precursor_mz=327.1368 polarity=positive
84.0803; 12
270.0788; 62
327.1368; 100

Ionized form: [M+H]+. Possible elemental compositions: C18H18F4O (+0.4 ppm), C18H19ClN4 (-0.9 ppm), C14H20FN4O2P (-3.9 ppm); 25 CHNOPSFCl formulas within 5 ppm. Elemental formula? C18H19ClN4. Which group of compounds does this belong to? Dibenzodiazepines. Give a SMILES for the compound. CN1CCN(C2=Nc3cc(Cl)ccc3Nc3ccccc32)CC1. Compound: clozapine. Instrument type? Orbitrap ID-X. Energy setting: NCE 20%.
